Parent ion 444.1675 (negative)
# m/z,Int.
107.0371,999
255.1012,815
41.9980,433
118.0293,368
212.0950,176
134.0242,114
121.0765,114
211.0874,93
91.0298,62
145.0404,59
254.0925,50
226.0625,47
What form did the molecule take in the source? [M-H]-
State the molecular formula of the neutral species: C24H23N5O4
Annotate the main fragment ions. 211.0874 C13H11N2O-, 134.0242 C7H4NO2-, 121.0765 C7H9N2-, 118.0293 C7H4NO-, 41.9980 CNO-
Characteristic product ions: 41.9980 = cyanate
Candidate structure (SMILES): COc1ccc(-c2nnc(COc3ccc(NC(=O)c4n[nH]c5c4CCCC5)cc3)o2)cc1
Name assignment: N-(4-{[5-(4-methoxyphenyl)-1,3,4-oxadiazol-2-yl]methoxy}phenyl)-4,5,6,7-tetrahydro-1H-indazole-3-carboxamide
Instrument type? Orbitrap ID-X
Collision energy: NCE 60%
